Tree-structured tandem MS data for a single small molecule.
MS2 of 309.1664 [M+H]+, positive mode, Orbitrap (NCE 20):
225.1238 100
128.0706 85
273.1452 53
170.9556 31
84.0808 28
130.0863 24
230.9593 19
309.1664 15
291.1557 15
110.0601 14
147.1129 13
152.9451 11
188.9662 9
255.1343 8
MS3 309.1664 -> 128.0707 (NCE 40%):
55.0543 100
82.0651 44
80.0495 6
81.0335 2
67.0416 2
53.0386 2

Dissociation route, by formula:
C12H25N2O7+ -(C6H15NO5)-> C6H10NO2+
FORMULA	C12H24N2O7
CLASS	Carboxylic acids and derivatives / Amino acids, peptides, and analogues
SMILES	NC(CCCCNCC(=O)C(O)C(O)C(O)CO)C(=O)O
NAME	fructosyl-lysine
REPORTED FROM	Escherichia coli
